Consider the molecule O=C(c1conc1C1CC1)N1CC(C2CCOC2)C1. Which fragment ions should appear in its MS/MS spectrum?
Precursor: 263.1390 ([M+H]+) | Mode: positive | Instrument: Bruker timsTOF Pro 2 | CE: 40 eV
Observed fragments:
strong (>30%): 68.0138 [C3H2NO+] 108.0448 [C6H6NO+]
medium (5-30%): 80.0501 [C5H6N+] 136.0395 [C7H6NO2+]
weak (<5%): 79.0550 [C6H7+] 81.0708 [C6H9+] 96.0087 [C4H2NO2+] 128.1075 [C7H14NO+]
CCS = 161.7
